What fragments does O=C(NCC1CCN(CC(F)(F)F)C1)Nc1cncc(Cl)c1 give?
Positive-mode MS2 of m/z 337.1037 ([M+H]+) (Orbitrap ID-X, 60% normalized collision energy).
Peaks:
**Tall, > 30 %** 155.0007 [C6H4ClN2O+]
**Medium, 5–30 %** 55.0542 [C4H7+] 137.0345 138.0525 [C5H7F3N+] 166.0839 [C7H11F3N+]
**Short, ≤ 5 %** 110.0211 [C3H3F3N+] 112.0369 [C3H5F3N+] 129.0214 [C5H6ClN2+]
